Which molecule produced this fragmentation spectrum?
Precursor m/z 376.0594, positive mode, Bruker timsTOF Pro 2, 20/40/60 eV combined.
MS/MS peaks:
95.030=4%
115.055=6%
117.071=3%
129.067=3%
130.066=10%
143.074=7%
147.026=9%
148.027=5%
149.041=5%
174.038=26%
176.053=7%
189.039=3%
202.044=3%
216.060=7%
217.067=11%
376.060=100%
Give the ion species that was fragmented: [M+H]+. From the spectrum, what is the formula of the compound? C17H14FN3O2S2. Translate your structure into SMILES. O=S(=O)(Nc1nnc(C2(c3ccccc3)CC2)s1)c1ccccc1F. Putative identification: 2-fluoro-N-[5-(1-phenylcyclopropyl)-1,3,4-thiadiazol-2-yl]benzene-1-sulfonamide.
